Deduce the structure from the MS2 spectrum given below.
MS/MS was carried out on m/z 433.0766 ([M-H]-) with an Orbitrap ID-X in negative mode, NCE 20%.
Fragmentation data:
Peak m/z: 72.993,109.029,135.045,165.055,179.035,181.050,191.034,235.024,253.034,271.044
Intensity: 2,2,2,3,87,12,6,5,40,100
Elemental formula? C20H18O11. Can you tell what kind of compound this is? Cinnamic acids and derivatives / Hydroxycinnamic acids and derivatives. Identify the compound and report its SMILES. Oc1cc(C=CC(=O)OC(C(=O)O)C(O)(Cc2ccc(O)c(O)c2)C(=O)O)ccc1O. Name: Fukinolic acid.
